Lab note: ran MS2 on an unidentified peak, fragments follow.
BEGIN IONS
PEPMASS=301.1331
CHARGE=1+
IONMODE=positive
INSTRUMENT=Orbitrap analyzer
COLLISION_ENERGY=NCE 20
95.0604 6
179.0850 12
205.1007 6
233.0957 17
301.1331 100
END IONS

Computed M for [M+H]+: 301.1331 - 1.0073 = 300.1258
Elemental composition C12H20N4O3S (+0.7 ppm, RDBE 5), picked from 18 formulas within 5 ppm.
Sub-formulas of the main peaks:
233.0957 C9H17N2O3S+, loss of C3H4N2
205.1007 C8H17N2O2S+, loss of C4H4N2O
179.0850 C6H15N2O2S+, loss of C6H6N2O
95.0604 C5H7N2+, loss of C7H14N2O3S
Structural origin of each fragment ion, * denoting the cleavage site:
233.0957 *C(C)C(=O)N1CCCN(S(C)(=O)=O)CC1
179.0850 *N1CCCN(S(C)(=O)=O)CC1
95.0604 *C(C)n1cccn1
The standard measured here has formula C12H20N4O3S and structure CC(C(=O)N1CCCN(S(C)(=O)=O)CC1)n1cccn1.
Stereo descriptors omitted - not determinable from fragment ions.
